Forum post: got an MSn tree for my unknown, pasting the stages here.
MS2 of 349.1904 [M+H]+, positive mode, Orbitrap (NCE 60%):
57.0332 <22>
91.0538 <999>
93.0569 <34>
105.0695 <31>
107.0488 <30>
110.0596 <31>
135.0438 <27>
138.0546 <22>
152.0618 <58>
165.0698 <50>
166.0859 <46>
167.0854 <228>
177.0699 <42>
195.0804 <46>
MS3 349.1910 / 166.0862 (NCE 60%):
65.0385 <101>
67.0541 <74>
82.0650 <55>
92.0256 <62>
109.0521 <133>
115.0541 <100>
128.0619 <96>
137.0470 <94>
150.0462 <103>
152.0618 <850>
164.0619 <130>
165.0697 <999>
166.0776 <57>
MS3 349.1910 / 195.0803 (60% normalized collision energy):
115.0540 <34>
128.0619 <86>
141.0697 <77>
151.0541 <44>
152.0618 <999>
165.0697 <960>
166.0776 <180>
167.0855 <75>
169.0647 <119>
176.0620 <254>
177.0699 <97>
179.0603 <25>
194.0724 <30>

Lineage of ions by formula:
C22H25N2O2+, minus C13H13N gives C9H12NO2+
C22H25N2O2+, minus C8H14N2O gives C14H11O+
{"formula": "C22H24N2O2", "smiles": "CCOc1cccc(CNCc2ccccn2)c1OCc1ccccc1", "name": "1-[2-(benzyloxy)-3-ethoxyphenyl]-N-(pyridin-2-ylmethyl)methanamine"}
